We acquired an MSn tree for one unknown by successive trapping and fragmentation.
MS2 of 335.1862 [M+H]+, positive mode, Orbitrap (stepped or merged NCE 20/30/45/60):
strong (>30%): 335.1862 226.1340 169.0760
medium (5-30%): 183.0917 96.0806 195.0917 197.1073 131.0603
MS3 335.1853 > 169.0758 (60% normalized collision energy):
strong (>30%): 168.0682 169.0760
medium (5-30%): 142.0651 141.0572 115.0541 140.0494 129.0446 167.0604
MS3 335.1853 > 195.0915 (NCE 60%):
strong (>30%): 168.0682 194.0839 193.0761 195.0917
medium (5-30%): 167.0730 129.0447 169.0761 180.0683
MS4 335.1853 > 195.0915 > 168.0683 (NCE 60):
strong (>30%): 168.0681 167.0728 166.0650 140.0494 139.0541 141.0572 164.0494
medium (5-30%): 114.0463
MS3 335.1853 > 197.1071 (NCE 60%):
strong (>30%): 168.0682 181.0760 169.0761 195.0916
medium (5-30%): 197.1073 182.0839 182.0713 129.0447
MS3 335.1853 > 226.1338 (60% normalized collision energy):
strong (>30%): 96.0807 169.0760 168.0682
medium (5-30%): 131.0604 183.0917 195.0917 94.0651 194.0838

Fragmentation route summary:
C20H23N4O+ -(C9H14N2O)-> C11H9N2+
C20H23N4O+ -(C7H12N2O)-> C13H11N2+ -(C2H3)-> C11H8N2+
C20H23N4O+ -(C7H10N2O)-> C13H13N2+
C20H23N4O+ -(C6H7NO)-> C14H16N3+
Formula: C20H22N4O
Smiles: c1cnc2nc(C3CCN(Cc4cc(C5CC5)on4)CC3)ccc2c1
